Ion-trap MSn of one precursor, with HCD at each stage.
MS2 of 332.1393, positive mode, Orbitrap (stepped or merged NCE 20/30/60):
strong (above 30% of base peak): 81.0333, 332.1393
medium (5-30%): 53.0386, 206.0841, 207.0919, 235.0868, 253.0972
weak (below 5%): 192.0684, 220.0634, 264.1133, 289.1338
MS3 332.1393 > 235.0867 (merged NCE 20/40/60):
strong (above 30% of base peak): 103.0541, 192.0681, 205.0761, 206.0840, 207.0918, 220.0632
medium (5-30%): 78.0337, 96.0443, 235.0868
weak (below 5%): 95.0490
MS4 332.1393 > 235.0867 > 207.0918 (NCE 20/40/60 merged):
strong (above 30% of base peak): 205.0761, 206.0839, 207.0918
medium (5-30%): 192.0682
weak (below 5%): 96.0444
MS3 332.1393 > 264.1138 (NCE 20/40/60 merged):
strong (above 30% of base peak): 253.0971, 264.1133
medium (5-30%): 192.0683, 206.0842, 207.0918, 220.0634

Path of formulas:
C20H18N3O2+ -(C5H7NO)-> C15H11N2O+ -(CO)-> C14H11N2+
C20H18N3O2+ -(C4H4O)-> C16H14N3O+
Ion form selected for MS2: [M+H]+
MolecularFormula: C20H17N3O2
What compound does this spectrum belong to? N-[(FURAN-2-YL)METHYL]-3-(4-METHYLPHENYL)IMIDAZO[1,2-A]PYRIDINE-2-CARBOXAMIDE
Candidate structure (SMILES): Cc1ccc(-c2c(C(=O)NCc3ccco3)nc3ccccn23)cc1
